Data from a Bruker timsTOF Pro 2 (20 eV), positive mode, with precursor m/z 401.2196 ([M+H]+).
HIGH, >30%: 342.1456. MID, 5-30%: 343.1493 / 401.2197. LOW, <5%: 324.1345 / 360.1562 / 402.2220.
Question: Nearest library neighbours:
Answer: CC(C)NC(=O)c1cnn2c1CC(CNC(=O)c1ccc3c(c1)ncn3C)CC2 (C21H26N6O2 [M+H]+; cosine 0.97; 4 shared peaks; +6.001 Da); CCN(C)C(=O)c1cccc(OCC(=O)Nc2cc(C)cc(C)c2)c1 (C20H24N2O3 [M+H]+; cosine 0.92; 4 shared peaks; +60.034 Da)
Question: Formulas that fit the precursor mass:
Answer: C12H30FN8O4P (+2.9 ppm), C21H28N4O4 (+3.2 ppm), C23H35Cl2F (+5.8 ppm), C17H37ClN2O4S (-9.8 ppm); 80 CHNOPSFCl formulas within 10 ppm
Question: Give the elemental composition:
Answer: C21H28N4O4
Question: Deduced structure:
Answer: C1c2c(C(=O)NC(C)C)cnn2CCC1CNC(=O)c1cc(OC)cc(OC)c1
